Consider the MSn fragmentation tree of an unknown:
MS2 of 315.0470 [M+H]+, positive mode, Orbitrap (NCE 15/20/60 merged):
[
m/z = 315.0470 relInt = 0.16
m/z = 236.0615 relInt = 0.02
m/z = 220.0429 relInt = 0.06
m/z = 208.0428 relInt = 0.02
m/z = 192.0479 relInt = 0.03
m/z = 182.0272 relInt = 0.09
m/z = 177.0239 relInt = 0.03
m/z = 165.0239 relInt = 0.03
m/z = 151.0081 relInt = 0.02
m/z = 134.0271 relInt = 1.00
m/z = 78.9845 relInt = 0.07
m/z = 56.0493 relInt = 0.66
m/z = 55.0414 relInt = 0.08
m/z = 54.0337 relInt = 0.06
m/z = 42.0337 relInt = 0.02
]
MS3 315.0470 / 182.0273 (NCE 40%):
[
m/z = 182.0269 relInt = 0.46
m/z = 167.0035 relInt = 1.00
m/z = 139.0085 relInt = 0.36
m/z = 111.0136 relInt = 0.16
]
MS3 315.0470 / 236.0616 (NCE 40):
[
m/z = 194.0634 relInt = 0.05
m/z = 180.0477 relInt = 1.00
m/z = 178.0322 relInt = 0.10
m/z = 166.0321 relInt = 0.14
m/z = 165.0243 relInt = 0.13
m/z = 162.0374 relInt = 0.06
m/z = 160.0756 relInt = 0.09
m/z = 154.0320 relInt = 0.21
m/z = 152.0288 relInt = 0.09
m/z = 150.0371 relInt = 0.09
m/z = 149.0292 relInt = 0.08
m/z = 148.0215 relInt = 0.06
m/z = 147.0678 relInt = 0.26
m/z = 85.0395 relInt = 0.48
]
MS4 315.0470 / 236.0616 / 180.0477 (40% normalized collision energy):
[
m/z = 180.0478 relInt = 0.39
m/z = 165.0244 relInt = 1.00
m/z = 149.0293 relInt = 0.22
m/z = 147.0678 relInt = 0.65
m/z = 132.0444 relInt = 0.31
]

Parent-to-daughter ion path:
C12H15N2O4S2+, minus C4H7NO2S gives C8H8NO2S+
C12H15N2O4S2+, minus CH3O2S gives C11H12N2O2S+, minus C2H2NO gives C9H10NOS+
1. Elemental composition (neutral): C12H14N2O4S2
2. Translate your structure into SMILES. COc1cccc2sc(OC3CN(S(C)(=O)=O)C3)nc12
